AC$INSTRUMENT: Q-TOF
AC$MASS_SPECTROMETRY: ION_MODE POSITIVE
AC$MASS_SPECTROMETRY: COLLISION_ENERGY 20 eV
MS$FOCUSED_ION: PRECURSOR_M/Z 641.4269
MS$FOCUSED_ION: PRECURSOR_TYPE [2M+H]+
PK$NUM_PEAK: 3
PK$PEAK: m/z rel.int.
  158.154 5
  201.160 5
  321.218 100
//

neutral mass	320.2100
formula	C18H28N2O3
fragments	321.218 C18H29N2O3+, 201.160 C10H21N2O2+, 158.154 C9H20NO+
groups	phenol; urea; benzene ring
smiles	CC(NC(=O)NCC1CCOC1C(C)(C)C)c1cccc(O)c1
